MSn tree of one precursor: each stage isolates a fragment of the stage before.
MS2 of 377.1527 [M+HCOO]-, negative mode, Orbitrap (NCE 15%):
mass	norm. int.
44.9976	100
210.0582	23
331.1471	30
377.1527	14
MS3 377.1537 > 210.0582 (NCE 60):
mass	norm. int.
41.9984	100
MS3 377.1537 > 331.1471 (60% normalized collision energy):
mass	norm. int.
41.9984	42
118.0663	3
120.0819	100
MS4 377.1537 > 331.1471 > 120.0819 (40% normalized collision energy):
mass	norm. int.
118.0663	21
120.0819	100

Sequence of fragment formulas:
C19H25N2O4S- -(C9H13NO2)-> C10H12NO2S-
C19H25N2O4S- -(CH2O2)-> C18H23N2O2S- -(C10H13NO2S)-> C8H10N-
Q: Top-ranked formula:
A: C18H24N2O2S
Q: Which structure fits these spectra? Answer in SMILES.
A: Cc1ccc(NC(=O)NCCC(CCO)c2cccs2)cc1C
